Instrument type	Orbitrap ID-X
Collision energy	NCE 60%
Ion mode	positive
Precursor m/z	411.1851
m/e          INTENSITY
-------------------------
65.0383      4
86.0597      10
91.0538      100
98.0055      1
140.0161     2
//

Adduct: [M+H]+
Formula: C22H26N4O2S
Fragments: 91.0538 C7H7+; 86.0597 C4H8NO+
Smiles: s1cncc1CCC(=O)N1CCOCC1c1c(C)nn(Cc2ccccc2)c1C
